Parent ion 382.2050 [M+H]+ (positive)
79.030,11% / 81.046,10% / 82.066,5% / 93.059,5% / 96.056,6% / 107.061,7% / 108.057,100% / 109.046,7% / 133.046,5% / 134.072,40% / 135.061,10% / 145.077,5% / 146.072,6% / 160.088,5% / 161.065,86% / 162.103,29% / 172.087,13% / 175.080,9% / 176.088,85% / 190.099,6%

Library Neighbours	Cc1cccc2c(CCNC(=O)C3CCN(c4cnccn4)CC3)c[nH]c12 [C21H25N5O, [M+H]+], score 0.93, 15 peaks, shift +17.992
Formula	C21H24FN5O
Fragments	190.099 C10H12N3O+; 176.088 C11H11FN+; 175.080 C11H10FN+; 172.087 C10H10N3+; 161.065 C10H8FN+; 109.046 C7H6F+; 107.061 C6H7N2+; 82.066 C5H8N+
Smiles	c1(F)ccc2c(CCNC(=O)C3CCN(c4cnccn4)CC3)cn(C)c2c1
Name	N-[2-(6-fluoro-1-methyl-1H-indol-3-yl)ethyl]-1-(pyrazin-2-yl)piperidine-4-carboxamide
Instrument	Bruker timsTOF Pro 2
Collision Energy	60 eV
Ccs	178.8
